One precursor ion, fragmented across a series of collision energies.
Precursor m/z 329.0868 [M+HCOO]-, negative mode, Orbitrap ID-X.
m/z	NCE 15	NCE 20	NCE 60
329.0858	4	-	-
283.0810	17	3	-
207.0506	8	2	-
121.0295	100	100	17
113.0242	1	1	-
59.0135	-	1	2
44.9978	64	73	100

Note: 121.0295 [C7H5O2-] is the top peak at low CE, replaced by 44.9978 [CHO2-] once the energy is high.
Q: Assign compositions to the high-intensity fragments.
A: 283.0810 C13H15O7-; 121.0295 C7H5O2-; 44.9978 CHO2-
Q: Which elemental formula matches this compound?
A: C13H16O7
Q: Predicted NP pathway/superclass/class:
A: Shikimates and Phenylpropanoids > Phenolic acids (C6-C1)
Q: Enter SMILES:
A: O=C(OC1OC(CO)C(O)C(O)C1O)c1ccccc1
Q: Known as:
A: periplanetin
